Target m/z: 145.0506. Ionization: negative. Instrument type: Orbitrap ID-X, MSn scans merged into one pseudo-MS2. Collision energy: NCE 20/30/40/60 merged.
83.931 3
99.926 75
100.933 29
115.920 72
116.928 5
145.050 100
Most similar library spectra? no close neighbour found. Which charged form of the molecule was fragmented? [M-H]-. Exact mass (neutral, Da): 146.0579. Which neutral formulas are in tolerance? C6H10O4 (-0.2 ppm). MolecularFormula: C6H10O4. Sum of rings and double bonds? 2.
